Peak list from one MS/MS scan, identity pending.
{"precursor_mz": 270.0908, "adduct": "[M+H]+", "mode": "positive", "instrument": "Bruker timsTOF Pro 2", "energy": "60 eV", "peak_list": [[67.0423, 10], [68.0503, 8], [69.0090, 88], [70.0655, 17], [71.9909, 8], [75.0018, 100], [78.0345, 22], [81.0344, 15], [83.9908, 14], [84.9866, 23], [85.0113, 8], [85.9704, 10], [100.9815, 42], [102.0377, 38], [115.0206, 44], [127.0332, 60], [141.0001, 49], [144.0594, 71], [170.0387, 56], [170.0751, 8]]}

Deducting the [M+H]+ adduct from the precursor gives 270.0908 - 1.0073 = 269.0835 Da.
My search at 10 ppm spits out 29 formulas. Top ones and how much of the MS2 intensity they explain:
C11H15N3O3S +0.4 ppm, 86%
C6H16ClN7OS +3.6 ppm, 73%
C8H16FN3O4S -3.8 ppm, 68%
C9H14F3N3OS +9.5 ppm, 86%
Tied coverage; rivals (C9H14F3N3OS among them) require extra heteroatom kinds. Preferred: C11H15N3O3S, +0.4 ppm, RDBE 6.
Annotated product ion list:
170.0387 C6H8N3OS+, loss of C5H8O2
144.0594 C5H10N3S+, loss of C6H6O3
127.0332 C5H7N2S+, loss of C6H9NO3
84.9866 C2HN2S+, loss of C9H15NO3
78.0345 C5H4N+, loss of C6H12N2O3S
Annotation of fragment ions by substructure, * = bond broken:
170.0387 *C(=O)Nc1nnc(CCC)s1
144.0594 *Nc1nnc(CCC)s1
127.0332 *c1nnc(CCC)s1
84.9866 *c1nnc(*)s1
Compound: O=C(O)C1CCC1C(=O)Nc1nnc(CCC)s1; Formula: C11H15N3O3S
